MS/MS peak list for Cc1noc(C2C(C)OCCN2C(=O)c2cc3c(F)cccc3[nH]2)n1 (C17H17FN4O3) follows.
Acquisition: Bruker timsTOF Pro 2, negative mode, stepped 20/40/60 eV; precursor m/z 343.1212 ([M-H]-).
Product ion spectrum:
**Medium (5-30%)** 114.0348 [C8H4N-] 203.0625 [C11H8FN2O-] 215.0629 [C12H8FN2O-] 221.0730 [C11H10FN2O2-] 259.0886 [C14H12FN2O2-]
**Large (30-100%)** 134.0416 [C8H5FN-] 178.0312 343.1208 [C17H16FN4O3-]
CCS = 182.0
